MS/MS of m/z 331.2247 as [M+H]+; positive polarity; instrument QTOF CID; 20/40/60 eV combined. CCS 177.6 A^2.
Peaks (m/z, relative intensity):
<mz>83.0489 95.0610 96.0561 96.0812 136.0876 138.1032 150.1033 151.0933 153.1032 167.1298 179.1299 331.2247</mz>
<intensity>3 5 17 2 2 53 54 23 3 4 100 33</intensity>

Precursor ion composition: C17H27N6O+. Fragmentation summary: 179.1299 C9H15N4+, 167.1298 C8H15N4+, 150.1033 C8H12N3+, 138.1032 C7H12N3+, 96.0561 C4H6N3+, 95.0610 C5H7N2+, 83.0489 C5H7O+. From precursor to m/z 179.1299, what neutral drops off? C8H12N2O. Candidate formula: C17H26N6O. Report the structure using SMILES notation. Cn1nccc1C1OCCC1CNCc1nnc2n1CCCCC2.
